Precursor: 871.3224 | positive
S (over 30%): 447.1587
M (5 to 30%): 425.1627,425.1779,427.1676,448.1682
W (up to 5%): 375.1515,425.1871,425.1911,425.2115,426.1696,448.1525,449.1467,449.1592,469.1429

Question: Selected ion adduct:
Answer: [2M+Na]+
Question: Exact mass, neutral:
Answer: 424.1668
Question: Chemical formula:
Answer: C20H28N2O6S
Question: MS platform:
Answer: Bruker timsTOF Pro 2
Question: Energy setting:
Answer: 40 eV
